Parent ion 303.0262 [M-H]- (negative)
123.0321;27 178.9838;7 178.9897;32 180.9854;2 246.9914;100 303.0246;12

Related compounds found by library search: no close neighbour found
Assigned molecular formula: C11H8ClF3N4O
Assign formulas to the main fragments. 178.9897 C7H3ClF3-, 123.0321 C4H3N4O-
Which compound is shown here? 3-chloro-N-(4-methyl-4H-1,2,4-triazol-3-yl)-5-(trifluoromethyl)benzamide
2D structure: Cn1cnnc1NC(=O)c1cc(Cl)cc(C(F)(F)F)c1
MS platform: Bruker timsTOF Pro 2
CE: 40 eV
Collision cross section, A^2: 173.3
